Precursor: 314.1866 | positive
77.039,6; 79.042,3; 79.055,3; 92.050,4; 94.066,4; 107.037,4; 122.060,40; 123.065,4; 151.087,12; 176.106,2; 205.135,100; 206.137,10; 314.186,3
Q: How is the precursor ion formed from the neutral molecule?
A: [M+H]+
Q: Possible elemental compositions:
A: C9H25FN7O2P (+0.6 ppm), C18H23N3O2 (+0.9 ppm), C13H26F3N3S (-2.0 ppm), C11H28FN5S2 (+7.4 ppm), C13H29FNO4P (-8.0 ppm); 26 CHNOPSFCl formulas within 10 ppm
Q: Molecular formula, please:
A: C18H23N3O2
Q: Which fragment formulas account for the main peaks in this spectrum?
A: 205.135 C12H17N2O+; 151.087 C8H11N2O+; 122.060 C7H8NO+
Q: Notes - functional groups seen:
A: methoxy, tertiary amine, pyridine, piperidine
Q: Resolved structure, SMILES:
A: COc1cccc(CN2CCC(Oc3ncccc3C)CC2)n1
Q: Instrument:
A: Bruker timsTOF Pro 2
Q: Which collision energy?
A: 20/40/60 eV combined
Q: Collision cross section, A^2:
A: 178.6
